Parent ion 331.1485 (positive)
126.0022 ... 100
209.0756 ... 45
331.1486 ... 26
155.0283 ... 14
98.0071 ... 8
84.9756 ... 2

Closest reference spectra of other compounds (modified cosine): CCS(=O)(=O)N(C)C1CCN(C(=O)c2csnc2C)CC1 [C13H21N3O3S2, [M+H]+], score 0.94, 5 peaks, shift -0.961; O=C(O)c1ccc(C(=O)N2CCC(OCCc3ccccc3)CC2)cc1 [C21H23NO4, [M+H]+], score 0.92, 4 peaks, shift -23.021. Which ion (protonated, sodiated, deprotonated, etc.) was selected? [M+H]+. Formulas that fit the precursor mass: C18H22N2O2S (+3.1 ppm), C10H18F4N6O2 (-4.6 ppm), C13H20F2N6S (-7.9 ppm), C12H27ClN2O4S (+9.7 ppm); 58 CHNOPSFCl formulas within 10 ppm. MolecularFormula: C18H22N2O2S. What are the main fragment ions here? 209.0756 C10H13N2OS+, 155.0283 C6H7N2OS+, 126.0022 C5H4NOS+. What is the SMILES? Cc1ccc(C)c(OC2CCN(C(=O)c3csc(C)n3)CC2)c1. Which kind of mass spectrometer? Bruker timsTOF Pro 2. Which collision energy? 20/40/60 eV combined. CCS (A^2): 183.5.
